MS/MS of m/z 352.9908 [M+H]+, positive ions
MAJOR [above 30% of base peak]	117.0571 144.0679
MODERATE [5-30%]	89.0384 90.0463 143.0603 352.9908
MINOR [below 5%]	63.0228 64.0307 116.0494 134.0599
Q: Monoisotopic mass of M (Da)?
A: 351.9840
Q: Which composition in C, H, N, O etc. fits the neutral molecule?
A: C15H10Cl2N2O2S
Q: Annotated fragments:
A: 144.0679 C9H8N2+; 143.0603 C9H7N2+
Q: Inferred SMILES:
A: O=S(=O)(Nc1cccc2cccnc12)c1ccc(Cl)c(Cl)c1
Q: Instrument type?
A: Orbitrap ID-X, MSn scans merged into one pseudo-MS2
Q: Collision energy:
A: NCE 20/30/40/60 merged
